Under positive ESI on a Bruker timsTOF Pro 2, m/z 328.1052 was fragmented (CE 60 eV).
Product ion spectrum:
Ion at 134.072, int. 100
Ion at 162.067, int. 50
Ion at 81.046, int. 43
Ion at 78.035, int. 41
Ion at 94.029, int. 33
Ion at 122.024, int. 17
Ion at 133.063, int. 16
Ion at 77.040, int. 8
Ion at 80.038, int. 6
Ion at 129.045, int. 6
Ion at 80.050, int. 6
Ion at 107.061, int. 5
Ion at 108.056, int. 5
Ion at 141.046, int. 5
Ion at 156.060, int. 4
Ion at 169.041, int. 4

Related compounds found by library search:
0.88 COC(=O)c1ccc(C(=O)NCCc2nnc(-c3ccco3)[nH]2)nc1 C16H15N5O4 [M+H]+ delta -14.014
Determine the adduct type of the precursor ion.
[M+H]+
Formula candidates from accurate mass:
C15H19ClFN3S (+2.1 ppm), C15H13N5O4 (+3.6 ppm), C11H18FNO9 (+4.2 ppm); 58 CHNOPSFCl formulas within 10 ppm
Empirical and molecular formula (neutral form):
C15H13N5O4
Assign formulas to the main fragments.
162.067 C8H8N3O+; 134.072 C7H8N3+; 81.046 C4H5N2+
Structure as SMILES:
O=C(O)c1cccc(C(=O)NCCc2nnc(-c3ccco3)[nH]2)n1
